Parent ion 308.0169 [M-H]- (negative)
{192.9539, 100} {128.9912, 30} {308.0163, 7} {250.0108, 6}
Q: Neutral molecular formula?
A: C11H13ClFNO4S
Q: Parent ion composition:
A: C11H12ClFNO4S-
Q: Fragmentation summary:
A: 250.0108 C9H10ClFNO2S-, 192.9539 C6H3ClFO2S-, 128.9912 C6H3ClF-
Q: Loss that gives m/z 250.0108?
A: C2H2O2
Q: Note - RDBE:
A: 5
Q: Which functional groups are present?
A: carboxylic acid, sulfonamide, benzene ring, aryl fluoride, aryl chloride
Q: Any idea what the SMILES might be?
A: CCCN(CC(=O)O)S(=O)(=O)c1ccc(F)c(Cl)c1
Q: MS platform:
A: Bruker timsTOF Pro 2
Q: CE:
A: stepped 20/40/60 eV
Q: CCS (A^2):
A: 174.1
